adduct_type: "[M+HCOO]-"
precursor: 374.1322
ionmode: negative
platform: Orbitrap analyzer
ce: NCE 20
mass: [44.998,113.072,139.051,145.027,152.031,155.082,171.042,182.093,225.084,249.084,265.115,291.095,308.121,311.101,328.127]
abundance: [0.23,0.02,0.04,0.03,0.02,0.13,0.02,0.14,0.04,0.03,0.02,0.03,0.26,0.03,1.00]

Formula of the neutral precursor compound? C15H18F3N3O2. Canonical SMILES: NC(CC(=O)NCC(=O)NC1CC1)Cc1cc(F)c(F)cc1F.
